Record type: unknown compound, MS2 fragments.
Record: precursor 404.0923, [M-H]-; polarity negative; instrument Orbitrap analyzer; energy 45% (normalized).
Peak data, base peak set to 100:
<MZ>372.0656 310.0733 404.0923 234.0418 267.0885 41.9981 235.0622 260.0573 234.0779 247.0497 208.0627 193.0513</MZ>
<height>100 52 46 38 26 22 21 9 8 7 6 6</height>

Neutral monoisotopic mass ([M-H]-): 404.0923 + 1.0073 = 405.0996 Da
formula_candidates=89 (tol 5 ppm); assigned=C21H16ClN5O2; error=+0.8 ppm; rdbe=16
So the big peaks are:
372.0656 C20H11ClN5O-, loss of methanol (CH4O)
310.0733 C18H8N5O-, loss of C3H7ClO
267.0885 C14H11N4O2-, loss of C7H4ClN
234.0418 C12H4N5O-, loss of C9H11ClO
41.9981 CNO-, loss of C20H15ClN4O; cyanate
Product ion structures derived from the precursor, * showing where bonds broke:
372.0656 *CCn1c(NC(=O)c2ccccc2Cl)c(C#N)c2nc3ccccc3nc21
310.0733 *c1ccccc1C(=O)Nc1c(C#N)c2nc3ccccc3nc2n1*
267.0885 *C(=O)Nc1c(*)c2nc3ccccc3nc2n1CCOC
234.0418 *C(=O)Nc1c(C#N)c2nc3ccccc3nc2n1*
Compound: COCCn1c(NC(=O)c2ccccc2Cl)c(C#N)c2nc3ccccc3nc21; Formula: C21H16ClN5O2
